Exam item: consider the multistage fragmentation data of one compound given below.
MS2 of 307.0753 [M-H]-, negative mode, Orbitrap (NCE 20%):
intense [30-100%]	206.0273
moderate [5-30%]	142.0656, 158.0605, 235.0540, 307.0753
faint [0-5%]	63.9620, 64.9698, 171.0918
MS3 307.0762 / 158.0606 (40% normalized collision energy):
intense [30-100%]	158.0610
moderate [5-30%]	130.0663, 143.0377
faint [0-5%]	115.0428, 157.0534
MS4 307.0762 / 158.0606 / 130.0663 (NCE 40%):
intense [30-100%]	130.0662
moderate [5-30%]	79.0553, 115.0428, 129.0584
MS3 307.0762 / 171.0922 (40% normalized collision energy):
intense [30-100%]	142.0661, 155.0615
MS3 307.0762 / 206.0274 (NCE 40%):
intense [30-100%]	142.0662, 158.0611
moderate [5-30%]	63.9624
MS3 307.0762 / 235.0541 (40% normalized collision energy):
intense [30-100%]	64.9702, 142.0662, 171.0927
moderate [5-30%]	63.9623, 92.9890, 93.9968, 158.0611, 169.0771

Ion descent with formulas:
C14H15N2O4S-, minus C4H7NO2 gives C10H8NO2S-
C14H15N2O4S-, minus C3H4O2 gives C11H11N2O2S-
1. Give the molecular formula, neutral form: C14H16N2O4S
2. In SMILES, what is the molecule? O=C(O)C(C)N(C)S(=O)(=O)c1cc(C)cc2cccnc12
